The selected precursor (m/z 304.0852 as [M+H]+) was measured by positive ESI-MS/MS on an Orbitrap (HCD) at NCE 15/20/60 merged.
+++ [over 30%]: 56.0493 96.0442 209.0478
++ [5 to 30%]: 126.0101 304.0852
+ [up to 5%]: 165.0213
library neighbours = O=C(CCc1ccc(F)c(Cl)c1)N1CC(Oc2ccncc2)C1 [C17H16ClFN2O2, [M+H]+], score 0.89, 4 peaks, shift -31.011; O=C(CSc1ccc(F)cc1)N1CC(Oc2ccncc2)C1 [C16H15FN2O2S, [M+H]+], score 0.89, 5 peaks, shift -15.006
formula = C15H14ClN3O2
fragments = 209.0478 C10H10ClN2O+, 126.0101 C6H5ClN+, 96.0442 C5H6NO+, 56.0493 C3H6N+
smiles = O=C(Nc1ccccc1Cl)N1CC(Oc2ccncc2)C1
